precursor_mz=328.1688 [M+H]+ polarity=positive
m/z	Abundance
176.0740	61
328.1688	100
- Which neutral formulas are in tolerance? C15H25N3O3S (-0.4 ppm), C13H27FNO5P (+1.3 ppm), C9H26N7O2PS (+2.7 ppm), C12H23F2N3O5 (+2.9 ppm); 18 CHNOPSFCl formulas within 5 ppm
- Which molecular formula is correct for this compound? C15H25N3O3S
- Ion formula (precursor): C15H26N3O3S+
- Present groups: sulfonamide; piperidine
- Structure, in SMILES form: O=S(C)(=O)N1CCC(Cn2nc(C(C)(C)C)ccc2=O)CC1
- Instrument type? Orbitrap ID-X
- Collision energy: NCE 20%
